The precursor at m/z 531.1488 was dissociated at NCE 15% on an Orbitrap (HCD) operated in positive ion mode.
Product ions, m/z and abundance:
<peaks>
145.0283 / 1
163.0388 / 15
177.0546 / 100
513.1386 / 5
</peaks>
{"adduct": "[M+H]+", "neutral_losses": "H2O (water) to 513.1386", "formula": "C26H26O12", "smiles": "COc1cc(C=CC(=O)OC2CC(O)(C(=O)O)CC(O)C2OC(=O)C=Cc2ccc(O)c(O)c2)ccc1O", "name": "4-Caffeoyl-5-feruloylquinic acid", "main_family": "Rubiaceae"}
